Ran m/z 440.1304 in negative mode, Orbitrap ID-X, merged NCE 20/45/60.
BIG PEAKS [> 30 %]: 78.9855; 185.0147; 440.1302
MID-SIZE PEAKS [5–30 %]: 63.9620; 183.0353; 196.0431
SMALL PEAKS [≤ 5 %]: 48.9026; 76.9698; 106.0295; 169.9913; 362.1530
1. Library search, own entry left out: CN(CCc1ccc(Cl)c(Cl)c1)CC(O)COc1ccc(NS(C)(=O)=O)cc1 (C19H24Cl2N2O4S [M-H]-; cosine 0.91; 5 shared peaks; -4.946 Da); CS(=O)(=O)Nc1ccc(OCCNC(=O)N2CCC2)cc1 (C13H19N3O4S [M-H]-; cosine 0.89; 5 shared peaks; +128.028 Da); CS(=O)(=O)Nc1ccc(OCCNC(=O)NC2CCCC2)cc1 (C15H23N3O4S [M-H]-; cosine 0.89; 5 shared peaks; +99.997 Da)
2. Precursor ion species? [M-H]-
3. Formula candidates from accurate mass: C15H27ClF3NO8 (-0.1 ppm), C14H27F4N3O4S2 (-0.5 ppm), C12H28Cl2F2N7O2P (-2.4 ppm), C19H27N3O5S2 (-3.5 ppm), C20H17F2N7O3 (+3.6 ppm); 113 CHNOPSFCl formulas within 5 ppm
4. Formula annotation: C19H27N3O5S2
5. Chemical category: Benzenoids > Benzene and substituted derivatives > Sulfanilides
6. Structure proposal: CN(CCOc1ccc(NS(C)(=O)=O)cc1)CCc1ccc(NS(C)(=O)=O)cc1
7. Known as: Dofetilide
